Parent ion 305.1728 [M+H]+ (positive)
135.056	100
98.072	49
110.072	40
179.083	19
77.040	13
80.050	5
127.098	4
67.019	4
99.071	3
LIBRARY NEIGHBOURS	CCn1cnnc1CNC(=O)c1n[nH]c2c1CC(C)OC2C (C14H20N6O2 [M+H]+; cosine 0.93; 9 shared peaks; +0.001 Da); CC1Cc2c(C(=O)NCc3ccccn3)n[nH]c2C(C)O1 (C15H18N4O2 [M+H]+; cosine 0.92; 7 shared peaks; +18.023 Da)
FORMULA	C14H20N6O2
FRAGMENTS	179.083 C9H11N2O2+; 135.056 C7H7N2O+; 127.098 C5H11N4+; 110.072 C5H8N3+; 98.072 C4H8N3+
SMILES	Cc1nnc(CNC(=O)c2n[nH]c3c2CC(C)OC3C)n1C
INSTRUMENT	Bruker timsTOF Pro 2
COLLISION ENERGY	60 eV
CCS	178.7
